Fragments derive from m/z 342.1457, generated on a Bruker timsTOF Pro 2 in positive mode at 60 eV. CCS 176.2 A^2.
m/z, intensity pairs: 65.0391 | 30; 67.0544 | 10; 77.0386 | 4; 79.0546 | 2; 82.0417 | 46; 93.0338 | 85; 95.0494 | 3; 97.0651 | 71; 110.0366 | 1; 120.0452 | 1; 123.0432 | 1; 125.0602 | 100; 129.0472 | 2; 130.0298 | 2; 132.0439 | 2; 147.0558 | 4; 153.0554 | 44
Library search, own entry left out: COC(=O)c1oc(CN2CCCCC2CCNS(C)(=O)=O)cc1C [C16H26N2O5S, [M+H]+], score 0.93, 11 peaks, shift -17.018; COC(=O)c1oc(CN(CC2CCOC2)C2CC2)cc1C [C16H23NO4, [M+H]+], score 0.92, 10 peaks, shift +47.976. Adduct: [M+H]+. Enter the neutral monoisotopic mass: 341.1376. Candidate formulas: C11H16F5N7 (-0.9 ppm), C19H15N7 (-1.4 ppm), C18H19N3O4 (+2.5 ppm), C17H22F2NO2P (+8.2 ppm), C11H24N3O7P (+9.5 ppm); 55 CHNOPSFCl formulas within 10 ppm. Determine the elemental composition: C18H19N3O4. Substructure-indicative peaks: 77.0386 = phenyl. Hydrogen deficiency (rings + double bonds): 11. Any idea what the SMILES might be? COC(=O)c1oc(CN(C)Cc2nc3ccccc3c(=O)[nH]2)cc1C.
